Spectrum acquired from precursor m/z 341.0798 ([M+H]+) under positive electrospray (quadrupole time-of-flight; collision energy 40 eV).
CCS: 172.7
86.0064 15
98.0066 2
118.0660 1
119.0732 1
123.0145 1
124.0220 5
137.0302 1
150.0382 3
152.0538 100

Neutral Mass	340.0715
Formula	C15H17FN2O2S2
Smiles	Cc1cc(F)cc(S(=O)(=O)NC2(c3nccs3)CCCC2)c1
Name	3-fluoro-5-methyl-N-[1-(1,3-thiazol-2-yl)cyclopentyl]benzene-1-sulfonamide
